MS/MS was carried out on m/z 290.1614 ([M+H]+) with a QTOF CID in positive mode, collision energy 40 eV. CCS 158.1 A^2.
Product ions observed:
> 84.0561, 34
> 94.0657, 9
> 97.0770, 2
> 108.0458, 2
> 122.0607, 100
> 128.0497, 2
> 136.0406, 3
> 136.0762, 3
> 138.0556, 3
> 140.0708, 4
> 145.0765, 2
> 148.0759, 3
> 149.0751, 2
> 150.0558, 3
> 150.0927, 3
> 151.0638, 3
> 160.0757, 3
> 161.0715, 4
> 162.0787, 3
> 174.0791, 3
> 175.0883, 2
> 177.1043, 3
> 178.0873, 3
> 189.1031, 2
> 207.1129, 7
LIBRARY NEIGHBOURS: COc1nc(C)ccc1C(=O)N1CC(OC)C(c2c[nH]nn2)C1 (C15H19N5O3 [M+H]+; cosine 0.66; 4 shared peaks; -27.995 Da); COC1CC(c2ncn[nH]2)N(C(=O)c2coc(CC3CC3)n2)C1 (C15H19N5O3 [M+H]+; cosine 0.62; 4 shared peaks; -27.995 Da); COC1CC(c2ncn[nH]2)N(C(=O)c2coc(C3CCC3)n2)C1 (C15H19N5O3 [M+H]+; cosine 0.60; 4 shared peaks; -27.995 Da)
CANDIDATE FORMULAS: C14H19N5O2 (+0.9 ppm), C11H20FN5O3 (-3.1 ppm), C9H19F4N5O (+5.4 ppm), C13H23NO6 (+5.5 ppm); 12 CHNOPSFCl formulas within 10 ppm
FORMULA: C14H19N5O2
PRECURSOR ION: C14H20N5O2+
FRAGMENTS: 207.1129 C11H15N2O2+; 178.0873 C10H12NO2+; 161.0715 C9H9N2O+; 148.0759 C9H10NO+; 140.0708 C7H10NO2+; 122.0607 C7H8NO+; 94.0657 C6H8N+; 84.0561 C3H6N3+
GROUPS: methoxy; secondary amine; pyridine
SMILES: COc1ccc(C2OCCC2NCc2cnnn2C)cn1
NAME: (2R,3S)-2-(6-methoxypyridin-3-yl)-N-[(1-methyl-1H-1,2,3-triazol-5-yl)methyl]oxolan-3-amine
